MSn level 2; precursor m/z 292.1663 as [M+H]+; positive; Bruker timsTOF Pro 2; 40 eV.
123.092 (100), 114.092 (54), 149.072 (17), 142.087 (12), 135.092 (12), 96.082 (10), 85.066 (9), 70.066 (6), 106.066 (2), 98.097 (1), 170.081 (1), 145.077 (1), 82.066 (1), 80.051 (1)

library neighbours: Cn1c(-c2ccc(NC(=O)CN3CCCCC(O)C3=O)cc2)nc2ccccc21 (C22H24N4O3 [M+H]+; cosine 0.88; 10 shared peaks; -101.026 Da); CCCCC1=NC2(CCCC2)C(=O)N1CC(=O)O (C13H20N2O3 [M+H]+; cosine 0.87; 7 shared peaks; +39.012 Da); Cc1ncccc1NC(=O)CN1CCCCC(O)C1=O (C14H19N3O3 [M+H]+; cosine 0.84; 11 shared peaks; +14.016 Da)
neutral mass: 291.1583
candidate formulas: C15H21N3O3 (+2.5 ppm), C14H26ClNO3 (-3.8 ppm), C10H22ClN7O (+5.5 ppm), C9H22N7O2P (+6.1 ppm), C10H19F2N7O (-9.9 ppm); 15 CHNOPSFCl formulas within 10 ppm
formula: C15H21N3O3
smiles: Cc1ccc(NC(=O)CN2CCCCC(O)C2=O)c(C)n1
